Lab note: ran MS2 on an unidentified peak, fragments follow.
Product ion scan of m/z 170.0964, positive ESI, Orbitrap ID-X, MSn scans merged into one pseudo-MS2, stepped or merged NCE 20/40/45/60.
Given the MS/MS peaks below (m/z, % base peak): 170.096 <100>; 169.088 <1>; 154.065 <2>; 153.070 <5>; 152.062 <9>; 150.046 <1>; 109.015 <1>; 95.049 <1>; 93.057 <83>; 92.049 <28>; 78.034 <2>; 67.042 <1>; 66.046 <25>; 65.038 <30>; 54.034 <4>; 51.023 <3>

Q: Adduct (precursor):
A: [M+H]+
Q: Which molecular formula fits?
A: C12H11N
Q: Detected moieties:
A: aniline nitrogen; benzene ring
Q: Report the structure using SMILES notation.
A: c1ccc(Nc2ccccc2)cc1
Q: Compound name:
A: Diphenylamine
